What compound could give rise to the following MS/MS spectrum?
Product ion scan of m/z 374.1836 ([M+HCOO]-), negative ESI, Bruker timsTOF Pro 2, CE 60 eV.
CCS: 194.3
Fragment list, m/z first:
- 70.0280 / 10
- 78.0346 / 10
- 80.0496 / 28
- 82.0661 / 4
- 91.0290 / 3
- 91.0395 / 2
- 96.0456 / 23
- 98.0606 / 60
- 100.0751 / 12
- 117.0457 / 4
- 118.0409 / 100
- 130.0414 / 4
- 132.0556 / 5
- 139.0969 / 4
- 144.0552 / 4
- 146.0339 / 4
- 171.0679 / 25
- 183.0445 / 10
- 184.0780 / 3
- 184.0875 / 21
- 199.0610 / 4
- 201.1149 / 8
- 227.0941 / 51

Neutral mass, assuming [M+HCOO]-: 374.1836 - 44.9982 = 329.1854 Da.
My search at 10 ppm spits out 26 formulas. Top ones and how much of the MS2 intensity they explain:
C17H23N5O2 +0.7 ppm, 100%
C17H31NOS2 +2.1 ppm, 77%
C15H28N3O3P -4.3 ppm, 90%
C16H27NO6 +4.7 ppm, 85%
C14H27N5O2S -9.6 ppm, 76%
Given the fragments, C17H23N5O2 is the most plausible formula (+0.7 ppm; RDBE 9).
Annotated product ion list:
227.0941 C12H11N4O-, loss of C6H13NO3
184.0875 C11H10N3-, loss of C7H14N2O4
171.0679 C9H7N4-, loss of C9H17NO4
118.0409 C6H4N3-, loss of C12H20N2O4
98.0606 C5H8NO-, loss of C13H16N4O3
96.0456 C5H6NO-, loss of C13H18N4O3
80.0496 C5H6N-, loss of C13H18N4O4
Identified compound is N-[1-(5-cyanopyridin-2-yl)piperidin-4-yl]-3-hydroxypiperidine-1-carboxamide; C17H23N5O2; N#Cc1ccc(N2CCC(NC(=O)N3CCCC(O)C3)CC2)nc1
